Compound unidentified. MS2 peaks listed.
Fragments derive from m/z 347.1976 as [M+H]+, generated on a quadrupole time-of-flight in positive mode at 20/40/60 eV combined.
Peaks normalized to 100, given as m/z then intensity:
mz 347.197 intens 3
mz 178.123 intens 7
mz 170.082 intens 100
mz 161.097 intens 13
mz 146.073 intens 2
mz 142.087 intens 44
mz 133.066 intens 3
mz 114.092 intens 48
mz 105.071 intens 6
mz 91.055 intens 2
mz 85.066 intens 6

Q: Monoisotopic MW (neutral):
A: 346.1893
Q: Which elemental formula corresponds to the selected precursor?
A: C19H27N2O4+
Q: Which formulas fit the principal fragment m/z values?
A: 178.123 C11H16NO+; 170.082 C8H12NO3+; 161.097 C11H13O+; 142.087 C7H12NO2+; 114.092 C6H12NO+
Q: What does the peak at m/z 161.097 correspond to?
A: C11H13O+
Q: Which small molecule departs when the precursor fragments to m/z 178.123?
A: C8H11NO3
Q: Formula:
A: C19H26N2O4
Q: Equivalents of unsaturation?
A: 8
Q: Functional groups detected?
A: amide; lactam; alcohol; methoxy; benzene ring
Q: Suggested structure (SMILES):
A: COc1ccccc1C1(CNC(=O)CN2CCCCC(O)C2=O)CC1
